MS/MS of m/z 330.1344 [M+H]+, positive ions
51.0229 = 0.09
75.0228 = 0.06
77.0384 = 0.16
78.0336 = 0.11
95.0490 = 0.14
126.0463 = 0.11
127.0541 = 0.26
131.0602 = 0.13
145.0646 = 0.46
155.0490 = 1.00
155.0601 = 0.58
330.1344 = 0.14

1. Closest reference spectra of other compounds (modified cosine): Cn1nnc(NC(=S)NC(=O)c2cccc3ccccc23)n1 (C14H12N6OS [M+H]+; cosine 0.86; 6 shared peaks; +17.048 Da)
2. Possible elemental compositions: C9H21F2N7S2 (+1.0 ppm), C10H21ClFN5O4 (+1.6 ppm), C19H15N5O (-1.6 ppm); 20 CHNOPSFCl formulas within 5 ppm
3. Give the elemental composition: C19H15N5O
4. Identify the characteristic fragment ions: 77.0384 = phenyl
5. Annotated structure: O=C(NCc1cn(-c2cccnc2)nn1)c1cccc2ccccc12
6. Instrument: Orbitrap ID-X, MSn scans merged into one pseudo-MS2
7. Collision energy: stepped or merged NCE 15/20/40/60
